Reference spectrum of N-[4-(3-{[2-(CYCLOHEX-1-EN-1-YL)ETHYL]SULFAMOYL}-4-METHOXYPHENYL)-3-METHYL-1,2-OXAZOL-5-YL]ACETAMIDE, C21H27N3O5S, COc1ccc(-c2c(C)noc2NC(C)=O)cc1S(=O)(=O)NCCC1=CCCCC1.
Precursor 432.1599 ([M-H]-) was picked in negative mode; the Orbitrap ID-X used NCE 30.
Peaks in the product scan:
High: m/z 347.143,390.149
Mid: m/z 41.998,194.027,282.056,315.117,375.125,432.160
Low: m/z 376.109
